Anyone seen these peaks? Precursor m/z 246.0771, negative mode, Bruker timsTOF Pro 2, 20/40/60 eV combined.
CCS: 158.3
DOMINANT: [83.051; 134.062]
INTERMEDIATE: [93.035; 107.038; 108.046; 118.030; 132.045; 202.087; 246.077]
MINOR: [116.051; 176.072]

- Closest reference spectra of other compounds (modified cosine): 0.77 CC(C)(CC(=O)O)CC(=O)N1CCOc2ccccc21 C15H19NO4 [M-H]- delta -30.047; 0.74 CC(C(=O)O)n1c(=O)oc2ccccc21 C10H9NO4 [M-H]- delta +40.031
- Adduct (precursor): [M-H]-
- What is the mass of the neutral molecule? 247.0845
- Formula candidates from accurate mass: C13H13NO4 (-0.3 ppm), C5H15ClFN5O3 (-1.5 ppm), C7H15F2NO6 (-9.6 ppm); 13 CHNOPSFCl formulas within 10 ppm
- Give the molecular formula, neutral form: C13H13NO4
- Identify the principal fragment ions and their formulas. 202.087 C12H12NO2-; 134.062 C8H8NO-; 132.045 C8H6NO-; 118.030 C7H4NO-; 108.046 C6H6NO-; 107.038 C6H5NO-; 93.035 C6H5O-; 83.051 C5H7O-
- What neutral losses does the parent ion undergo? CO2 (carbon dioxide) to 202.087
- Give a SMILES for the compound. O=C(O)C1CN(C(=O)C2CC2)c2ccccc2O1
